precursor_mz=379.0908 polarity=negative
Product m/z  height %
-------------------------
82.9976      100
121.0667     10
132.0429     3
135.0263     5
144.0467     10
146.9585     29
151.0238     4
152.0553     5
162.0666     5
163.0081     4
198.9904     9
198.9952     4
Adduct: [M-H]-
Formula: C16H20N4O3S2
Fragments: 198.9904 C8H7O2S2-, 162.0666 C8H8N3O-, 146.9585 C4H3O2S2-, 135.0263 C8H7S-, 82.9976 C4H3S-
Smiles: CC1CC(NC(=O)Nc2cn(C)nc2C2CC2)c2ccsc2S1(=O)=O
Instrument: Bruker timsTOF Pro 2
Collision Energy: 40 eV
Ccs: 194.1
